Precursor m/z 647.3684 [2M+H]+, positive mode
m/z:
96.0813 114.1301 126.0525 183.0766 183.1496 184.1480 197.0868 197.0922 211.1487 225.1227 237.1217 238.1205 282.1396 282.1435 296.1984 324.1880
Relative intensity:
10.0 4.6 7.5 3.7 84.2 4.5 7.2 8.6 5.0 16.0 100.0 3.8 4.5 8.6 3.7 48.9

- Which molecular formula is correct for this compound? C14H24F3N3O2
- Assign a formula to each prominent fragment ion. 282.1435 C11H19F3N3O2+, 237.1217 C10H16F3N2O+, 183.1496 C10H19N2O+, 126.0525 C4H7F3N+, 96.0813 C6H10N+
- Propose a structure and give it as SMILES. N1(C(C)C)C(=O)CN(CC(=O)N(C)CC(F)(F)F)CC1(C)C
- Which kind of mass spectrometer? Bruker timsTOF Pro 2
- CE: 60 eV
- CCS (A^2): 242.1
